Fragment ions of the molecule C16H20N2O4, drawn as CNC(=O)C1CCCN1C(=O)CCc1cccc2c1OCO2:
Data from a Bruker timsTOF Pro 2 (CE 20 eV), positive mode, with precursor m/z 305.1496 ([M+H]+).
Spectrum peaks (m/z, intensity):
strong (>30%): 246.113 [C14H16NO3+] 274.108 [C15H16NO4+]
medium (5-30%): 70.066 [C4H8N+] 129.103 [C6H13N2O+]
weak (<5%): 135.044 [C8H7O2+] 149.060 [C9H9O2+] 177.055 [C10H9O3+] 305.151 [C16H21N2O4+]
